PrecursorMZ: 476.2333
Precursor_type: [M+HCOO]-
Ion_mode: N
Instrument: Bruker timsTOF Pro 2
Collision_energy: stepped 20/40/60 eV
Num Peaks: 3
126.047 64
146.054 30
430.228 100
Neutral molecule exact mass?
431.2344
Molecular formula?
C19H31F2N5O4
Which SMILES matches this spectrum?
COCC1(CNC(=O)Nc2cn(C)nc2C(F)F)CCN(C(=O)OC(C)(C)C)CC1
